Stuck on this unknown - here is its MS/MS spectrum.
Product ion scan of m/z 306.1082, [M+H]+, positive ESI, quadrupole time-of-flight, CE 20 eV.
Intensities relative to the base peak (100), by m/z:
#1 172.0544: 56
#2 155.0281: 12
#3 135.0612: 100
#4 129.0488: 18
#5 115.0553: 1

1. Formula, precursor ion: C15H17FN3OS+
2. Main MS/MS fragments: 172.0544 C6H10N3OS+; 155.0281 C6H7N2OS+; 135.0612 C9H8F+
3. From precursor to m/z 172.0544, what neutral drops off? C9H7F
4. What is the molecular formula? C15H16FN3OS
5. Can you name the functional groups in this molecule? urea; benzene ring; thiazole; aryl fluoride
6. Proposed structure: n1c(NC(=O)NC2CCc3cc(F)ccc32)sc(C)c1C
